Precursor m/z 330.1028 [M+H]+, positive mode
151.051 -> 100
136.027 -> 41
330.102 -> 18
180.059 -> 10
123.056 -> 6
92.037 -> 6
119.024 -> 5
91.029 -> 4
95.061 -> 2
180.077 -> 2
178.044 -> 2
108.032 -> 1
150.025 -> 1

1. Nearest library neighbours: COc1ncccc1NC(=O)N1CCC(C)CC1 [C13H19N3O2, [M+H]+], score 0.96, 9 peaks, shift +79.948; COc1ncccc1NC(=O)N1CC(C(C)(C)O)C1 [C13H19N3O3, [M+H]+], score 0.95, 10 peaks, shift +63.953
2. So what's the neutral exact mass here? 329.0946
3. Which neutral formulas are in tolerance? C15H12F5N3 (+1.2 ppm), C15H15N5O2S (+2.7 ppm), C22H16ClN (-4.9 ppm), C14H20Cl2F3N (+9.2 ppm); 65 CHNOPSFCl formulas within 10 ppm
4. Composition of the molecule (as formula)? C15H15N5O2S
5. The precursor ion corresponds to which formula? C15H16N5O2S+
6. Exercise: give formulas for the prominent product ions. 180.059 C8H10N3S+; 151.051 C7H7N2O2+; 123.056 C6H7N2O+; 119.024 C6H3N2O+; 92.037 C5H4N2+; 91.029 C5H3N2+
7. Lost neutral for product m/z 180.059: C7H6N2O2
8. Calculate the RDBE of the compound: 11
9. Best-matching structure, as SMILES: COc1ncccc1NC(=O)Nc1sc2c(c1C#N)CCNC2
10. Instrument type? Bruker timsTOF Pro 2
11. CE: stepped 20/40/60 eV
12. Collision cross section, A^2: 186.2
